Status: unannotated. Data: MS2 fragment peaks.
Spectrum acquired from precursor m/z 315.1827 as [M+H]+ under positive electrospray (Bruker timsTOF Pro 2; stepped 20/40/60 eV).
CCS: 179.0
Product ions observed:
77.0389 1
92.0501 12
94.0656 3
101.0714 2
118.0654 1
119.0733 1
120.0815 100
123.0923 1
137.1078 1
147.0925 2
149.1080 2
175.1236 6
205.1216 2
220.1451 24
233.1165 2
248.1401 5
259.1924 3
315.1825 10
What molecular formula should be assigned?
C17H22N4O2
Which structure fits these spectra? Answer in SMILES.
Cc1ccnc(C(C)N2CC(OCc3nc(C4CC4)no3)C2)c1
